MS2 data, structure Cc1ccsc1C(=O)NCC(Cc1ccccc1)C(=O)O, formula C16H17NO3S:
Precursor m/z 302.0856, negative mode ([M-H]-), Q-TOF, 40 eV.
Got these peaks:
strong: 97.0118
medium: 70.9958; 140.0166; 149.0596
weak: 140.0242
Collision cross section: 175.1
